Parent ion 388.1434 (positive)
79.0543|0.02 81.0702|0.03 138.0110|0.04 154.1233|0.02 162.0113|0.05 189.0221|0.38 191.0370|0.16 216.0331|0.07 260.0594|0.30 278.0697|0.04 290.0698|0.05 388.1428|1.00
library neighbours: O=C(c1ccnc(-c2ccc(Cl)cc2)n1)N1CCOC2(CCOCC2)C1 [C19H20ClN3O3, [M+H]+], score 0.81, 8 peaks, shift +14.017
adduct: [M+H]+
formula: C20H22ClN3O3
fragments: 290.0698 C14H13ClN3O2+, 278.0697 C13H13ClN3O2+, 260.0594 C13H11ClN3O+, 216.0331 C11H7ClN3+, 191.0370 C10H8ClN2+, 189.0221 C10H6ClN2+
smiles: O=C(c1ccnc(-c2ccc(Cl)cc2)n1)N1CCOCC2(CCOCC2)C1
instrument: Bruker timsTOF Pro 2
collision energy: stepped 20/40/60 eV
ccs: 192.9
